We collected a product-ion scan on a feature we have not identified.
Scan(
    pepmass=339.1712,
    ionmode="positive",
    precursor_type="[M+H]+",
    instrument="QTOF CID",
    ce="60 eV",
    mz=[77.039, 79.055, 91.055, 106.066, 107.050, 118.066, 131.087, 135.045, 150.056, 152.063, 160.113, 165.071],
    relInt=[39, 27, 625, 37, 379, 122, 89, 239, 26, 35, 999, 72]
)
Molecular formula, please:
C20H22N2O3
Structural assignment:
O=C(O)c1ccc(CNC(=O)C(c2ccccc2)N2CCCC2)cc1
